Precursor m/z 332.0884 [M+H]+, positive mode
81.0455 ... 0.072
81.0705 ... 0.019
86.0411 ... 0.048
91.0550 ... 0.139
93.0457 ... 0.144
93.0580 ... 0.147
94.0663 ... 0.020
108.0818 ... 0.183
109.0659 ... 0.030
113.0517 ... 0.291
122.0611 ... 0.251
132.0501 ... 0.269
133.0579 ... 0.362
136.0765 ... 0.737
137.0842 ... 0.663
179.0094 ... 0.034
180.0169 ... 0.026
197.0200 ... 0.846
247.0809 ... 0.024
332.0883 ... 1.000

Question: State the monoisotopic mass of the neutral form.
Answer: 331.0802
Question: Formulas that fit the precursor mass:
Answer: C13H15F2N3O3S (+2.7 ppm), C17H18NO2PS (+4.6 ppm), C13H10FN7O3 (-5.4 ppm), C16H14FN3O2S (+6.2 ppm), C11H19ClFNO7 (-6.9 ppm); 72 CHNOPSFCl formulas within 10 ppm
Question: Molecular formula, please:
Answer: C13H15F2N3O3S
Question: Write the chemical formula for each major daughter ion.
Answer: 179.0094 C5H5F2N2OS+; 133.0579 C5H7F2N2+
Question: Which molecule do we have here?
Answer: 1-(2,2-difluoroethyl)-N-(5-ethyl-2-hydroxyphenyl)-1H-pyrazole-4-sulfonamide
Question: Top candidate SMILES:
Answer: CCc1ccc(O)c(NS(=O)(=O)c2cnn(CC(F)F)c2)c1
Question: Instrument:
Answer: Bruker timsTOF Pro 2
Question: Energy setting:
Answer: 20/40/60 eV combined
Question: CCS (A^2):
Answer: 173.5
